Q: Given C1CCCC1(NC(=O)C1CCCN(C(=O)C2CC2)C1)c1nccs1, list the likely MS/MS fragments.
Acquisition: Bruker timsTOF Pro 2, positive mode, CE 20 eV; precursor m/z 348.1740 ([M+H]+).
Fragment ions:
Peak|M/Z|abundance
1|152.0532|615
2|154.0498|33
3|180.1023|295
4|197.1289|374
5|348.1747|999
CCS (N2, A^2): 176.9
